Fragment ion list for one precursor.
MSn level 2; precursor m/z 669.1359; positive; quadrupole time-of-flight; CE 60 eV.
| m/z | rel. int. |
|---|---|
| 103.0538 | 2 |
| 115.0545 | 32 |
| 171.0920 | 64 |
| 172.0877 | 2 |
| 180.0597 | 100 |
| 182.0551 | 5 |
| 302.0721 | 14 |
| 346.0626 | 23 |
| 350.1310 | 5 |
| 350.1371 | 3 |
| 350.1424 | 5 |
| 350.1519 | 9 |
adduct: [2M+Na]+
neutral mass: 323.0728
precursor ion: C34H26N6NaO4S2+
fragments: 302.0721 C16H13N3NaS+; 180.0597 C8H10N3S+; 115.0545 C9H7+
formula: C17H13N3O2S
rdbe: 13
groups: ester; benzene ring; pyrazole; thiazole; alkyne
smiles: n1(C)cc(-c2nc(C(=O)OCC#Cc3ccccc3)cs2)cn1
